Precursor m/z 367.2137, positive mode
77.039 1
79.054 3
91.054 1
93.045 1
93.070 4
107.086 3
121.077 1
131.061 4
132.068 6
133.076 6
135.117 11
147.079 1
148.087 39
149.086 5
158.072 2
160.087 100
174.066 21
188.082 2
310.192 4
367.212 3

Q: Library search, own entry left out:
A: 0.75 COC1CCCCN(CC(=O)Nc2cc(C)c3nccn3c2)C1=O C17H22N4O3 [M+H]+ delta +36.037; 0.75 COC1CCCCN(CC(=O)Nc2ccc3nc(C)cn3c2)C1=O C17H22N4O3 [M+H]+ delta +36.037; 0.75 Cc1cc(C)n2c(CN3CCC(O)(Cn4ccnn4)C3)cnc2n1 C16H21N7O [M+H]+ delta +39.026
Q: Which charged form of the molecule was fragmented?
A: [M+H]+
Q: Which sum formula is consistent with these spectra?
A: C21H26N4O2
Q: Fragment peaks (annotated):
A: 174.066 C9H8N3O+, 160.087 C9H10N3+, 148.087 C8H10N3+, 135.117 C10H15+, 133.076 C8H9N2+, 132.068 C8H8N2+, 131.061 C8H7N2+, 93.070 C7H9+
Q: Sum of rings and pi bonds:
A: 11
Q: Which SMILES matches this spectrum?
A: Cc1cn2cc(NC(=O)CNC(=O)C34CC5CC(CC(C5)C3)C4)ccc2n1
Q: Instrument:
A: Bruker timsTOF Pro 2
Q: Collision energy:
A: 60 eV
Q: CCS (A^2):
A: 200.6
